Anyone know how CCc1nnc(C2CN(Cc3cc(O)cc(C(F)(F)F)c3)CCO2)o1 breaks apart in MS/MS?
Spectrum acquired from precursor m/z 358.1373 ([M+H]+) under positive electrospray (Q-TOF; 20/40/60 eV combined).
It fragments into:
strong (>30%): 175.0376 [C8H6F3O+] 358.1381 [C16H19F3N3O3+]
medium (5-30%): 127.0358 [C7H5F2+] 260.0905 [C12H13F3NO2+] 273.0853
weak (<5%): 125.0401 [C7H6FO+] 246.0744 [C11H11F3NO2+]
